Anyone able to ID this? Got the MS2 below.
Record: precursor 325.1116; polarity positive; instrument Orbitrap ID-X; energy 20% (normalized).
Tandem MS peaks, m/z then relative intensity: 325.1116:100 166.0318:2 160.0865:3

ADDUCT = [M+H]+
FORMULA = C17H16N4OS
SMILES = CSc1ccccc1NC(=O)c1ccc2nc(C3CC3)cn2n1
